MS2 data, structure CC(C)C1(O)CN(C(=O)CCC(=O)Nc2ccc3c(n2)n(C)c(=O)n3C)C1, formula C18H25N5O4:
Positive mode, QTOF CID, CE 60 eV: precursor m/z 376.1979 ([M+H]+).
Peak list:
79.055[10] <C6H7+>|81.070[13] <C6H9+>|82.029[6] <C4H4NO+>|84.045[15] <C4H6NO+>|93.045[11] <C5H5N2+>|96.045[8] <C5H6NO+>|98.097[11] <C6H12N+>|100.040[28] <C4H6NO2+>|110.060[6] <C6H8NO+>|112.040[5] <C5H6NO2+>|116.107[5] <C6H14NO+>|134.072[5] <C7H8N3+>|138.056[11] <C7H8NO2+>|162.067[100] <C8H8N3O+>|170.119[17] <C9H16NO2+>|178.085[5] <C10H12NO2+>|179.093[15] <C8H11N4O+>|180.077[11]|198.113[7] <C10H16NO3+>|215.094[41] <C11H11N4O+>
Ion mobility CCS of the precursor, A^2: 198.0
